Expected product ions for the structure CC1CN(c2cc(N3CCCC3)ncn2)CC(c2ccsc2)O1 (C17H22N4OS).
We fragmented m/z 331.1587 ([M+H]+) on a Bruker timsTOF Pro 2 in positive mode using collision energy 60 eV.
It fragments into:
107.0609 378
121.0764 314
135.0671 730 C6H7N4+
163.1013 262
177.1142 999 C9H13N4+
205.1456 249 C11H17N4+
289.1122 245 C14H17N4OS+
Ion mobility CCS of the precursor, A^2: 181.6
